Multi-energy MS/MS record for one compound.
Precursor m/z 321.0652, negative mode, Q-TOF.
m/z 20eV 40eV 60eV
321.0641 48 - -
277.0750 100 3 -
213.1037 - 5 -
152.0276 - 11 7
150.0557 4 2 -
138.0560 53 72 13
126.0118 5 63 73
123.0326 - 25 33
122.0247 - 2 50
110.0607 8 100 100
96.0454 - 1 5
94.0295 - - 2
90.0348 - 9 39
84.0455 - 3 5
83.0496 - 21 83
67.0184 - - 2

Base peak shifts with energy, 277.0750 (C14H14ClN2O2-) first, then 110.0607 (C6H8NO-) at the top of the ramp.
ADDUCT	[M-H]-
FRAGMENTS	277.0750 C14H14ClN2O2-; 152.0276 C8H7ClN-; 138.0560 C7H8NO2-; 126.0118 C6H5ClN-; 122.0247 C6H4NO2-; 110.0607 C6H8NO-; 90.0348 C6H4N-
FORMULA	C15H15ClN2O4
SMILES	O=C(NC1CCN(c2ccccc2Cl)C1=O)C1(C(=O)O)CC1
NAME	1-{[1-(2-chlorophenyl)-2-oxopyrrolidin-3-yl]carbamoyl}cyclopropane-1-carboxylic acid
